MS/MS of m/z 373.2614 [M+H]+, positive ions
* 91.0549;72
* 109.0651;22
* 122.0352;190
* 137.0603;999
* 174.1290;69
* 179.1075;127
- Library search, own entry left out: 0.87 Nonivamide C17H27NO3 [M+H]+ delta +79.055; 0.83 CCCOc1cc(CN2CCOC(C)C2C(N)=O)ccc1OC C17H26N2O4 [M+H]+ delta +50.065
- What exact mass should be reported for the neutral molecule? 372.2525
- Formula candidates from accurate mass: C12H34FN8O2P (+4.0 ppm), C21H32N4O2 (+4.3 ppm), C18H36N4O2S (-4.8 ppm), C16H30F2N8 (-5.4 ppm); 23 CHNOPSFCl formulas within 10 ppm
- Determine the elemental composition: C21H32N4O2
- Which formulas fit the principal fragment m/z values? 179.1075 C11H15O2+, 137.0603 C8H9O2+, 91.0549 C7H7+
- Diagnostic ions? 91.0549 = benzyl/tropylium
- Compound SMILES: CCCOc1cc(CN2CCCC(Cn3nc(C)nc3C)C2)ccc1OC
- Instrument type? Bruker timsTOF Pro 2
- Energy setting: 60 eV
- Collision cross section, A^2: 254.3
